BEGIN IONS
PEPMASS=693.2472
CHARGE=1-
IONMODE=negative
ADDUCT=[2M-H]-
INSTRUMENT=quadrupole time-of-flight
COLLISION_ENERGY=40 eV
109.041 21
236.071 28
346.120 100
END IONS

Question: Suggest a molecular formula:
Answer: C20H17N3O3
Question: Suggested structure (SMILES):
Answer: O=C(CNC(=O)c1ccc(-c2ccccc2)cc1)Nc1cnccc1O
